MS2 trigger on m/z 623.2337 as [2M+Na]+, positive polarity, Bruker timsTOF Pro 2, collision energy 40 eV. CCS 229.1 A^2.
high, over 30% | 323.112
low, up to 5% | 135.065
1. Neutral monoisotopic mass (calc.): 300.1222
2. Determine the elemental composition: C15H16N4O3
3. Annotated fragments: 323.112 C15H16N4NaO3+
